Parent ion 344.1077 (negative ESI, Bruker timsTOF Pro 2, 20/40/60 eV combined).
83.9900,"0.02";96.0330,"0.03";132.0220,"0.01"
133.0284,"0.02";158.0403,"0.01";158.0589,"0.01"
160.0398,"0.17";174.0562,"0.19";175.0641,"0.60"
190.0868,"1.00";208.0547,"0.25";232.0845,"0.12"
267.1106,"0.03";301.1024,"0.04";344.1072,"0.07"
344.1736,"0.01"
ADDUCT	[M-H]-
FORMULA	C17H19N3O3S
SMILES	COc1cccc2cc(C(C)NC(=O)NC(C)c3nccs3)oc12
NAME	3-[1-(7-methoxy-1-benzofuran-2-yl)ethyl]-1-[1-(1,3-thiazol-2-yl)ethyl]urea
